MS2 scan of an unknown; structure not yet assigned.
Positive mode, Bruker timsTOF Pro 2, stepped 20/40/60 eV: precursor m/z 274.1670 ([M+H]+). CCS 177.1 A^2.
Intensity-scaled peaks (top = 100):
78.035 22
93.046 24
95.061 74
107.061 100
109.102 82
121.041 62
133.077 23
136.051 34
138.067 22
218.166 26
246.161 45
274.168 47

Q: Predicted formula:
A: C14H19N5O
Q: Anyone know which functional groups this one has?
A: amide, pyridine
Q: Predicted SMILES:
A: CC1(C)CCC(NC(=O)c2ccc3nnnn3c2)CC1
